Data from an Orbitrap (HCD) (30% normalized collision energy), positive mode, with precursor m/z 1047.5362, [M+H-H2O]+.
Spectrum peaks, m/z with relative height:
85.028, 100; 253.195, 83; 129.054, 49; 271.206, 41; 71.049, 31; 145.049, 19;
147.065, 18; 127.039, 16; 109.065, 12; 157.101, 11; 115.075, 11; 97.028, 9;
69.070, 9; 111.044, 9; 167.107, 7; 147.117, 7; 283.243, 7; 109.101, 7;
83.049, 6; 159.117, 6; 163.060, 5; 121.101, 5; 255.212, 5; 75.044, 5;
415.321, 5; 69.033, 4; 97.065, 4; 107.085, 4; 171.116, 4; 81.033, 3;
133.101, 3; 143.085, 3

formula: C51H84O23
rdbe: 10
groups: alcohol; glycoside; steroid-type tetracycle
smiles: CC(CCC1(O)OC2CC3C4CC=C5CC(OC6OC(CO)C(OC7OC(CO)C(O)C(O)C7O)C(O)C6OC6OC(C)C(O)C(O)C6O)CCC5(C)C4CCC3(C)C2C1C)COC1OC(CO)C(O)C(O)C1O
name: Protodeltonin
reported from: Balanites aegyptiaca, Trigonella foenum-graecum, Dioscorea sinoparviflora, Dioscorea saxatilis and others
